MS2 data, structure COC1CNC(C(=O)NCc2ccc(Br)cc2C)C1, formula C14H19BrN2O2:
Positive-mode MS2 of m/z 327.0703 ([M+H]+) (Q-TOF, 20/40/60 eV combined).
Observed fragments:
strong (>30%): 182.9810 [C8H8Br+] 100.0768 [C5H10NO+] 327.0712 [C14H20BrN2O2+]
medium (5-30%): 282.0499 [C13H17BrNO+] 104.0629 [C8H8+] 68.0512 [C4H6N+] 103.0552 [C8H7+]
weak (<5%): 78.0477 [C6H6+]
CCS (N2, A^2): 173.8
